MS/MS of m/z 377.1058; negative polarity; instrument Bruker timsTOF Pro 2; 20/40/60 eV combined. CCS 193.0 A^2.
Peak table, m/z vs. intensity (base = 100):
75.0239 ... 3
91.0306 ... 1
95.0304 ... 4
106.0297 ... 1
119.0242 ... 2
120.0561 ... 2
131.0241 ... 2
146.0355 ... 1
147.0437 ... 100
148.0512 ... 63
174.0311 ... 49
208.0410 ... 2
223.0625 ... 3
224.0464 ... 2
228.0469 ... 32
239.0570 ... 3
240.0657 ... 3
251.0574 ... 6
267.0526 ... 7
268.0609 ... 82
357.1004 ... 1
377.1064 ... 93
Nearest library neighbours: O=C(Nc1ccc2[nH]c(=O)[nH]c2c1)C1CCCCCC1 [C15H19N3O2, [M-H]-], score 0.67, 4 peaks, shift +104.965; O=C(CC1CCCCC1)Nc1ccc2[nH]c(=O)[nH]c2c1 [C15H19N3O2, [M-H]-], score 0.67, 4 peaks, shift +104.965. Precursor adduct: [M-H]-. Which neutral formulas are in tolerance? C20H15FN4O3 (+0.7 ppm), C13H20F2N6OS2 (+6.0 ppm), C14H22N2O8S (+9.0 ppm); 141 CHNOPSFCl formulas within 10 ppm. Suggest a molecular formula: C20H15FN4O3. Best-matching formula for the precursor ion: C20H14FN4O3-. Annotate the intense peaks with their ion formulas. 268.0609 C13H8N4O3-, 267.0526 C13H7N4O3-, 228.0469 C13H7FNO2-, 174.0311 C8H4N3O2-, 148.0512 C7H6N3O-. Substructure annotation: amide, benzene ring, pyridine, imidazole, aryl fluoride. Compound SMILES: O=C(Nc1ccc2[nH]c(=O)[nH]c2c1)c1cccnc1OCc1ccccc1F.
